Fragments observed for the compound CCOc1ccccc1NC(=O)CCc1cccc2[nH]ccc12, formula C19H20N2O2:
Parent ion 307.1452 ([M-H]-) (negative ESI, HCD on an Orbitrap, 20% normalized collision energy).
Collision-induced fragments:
108.046, 10; 170.061, 6; 198.093, 4; 279.115, 4; 307.146, 100
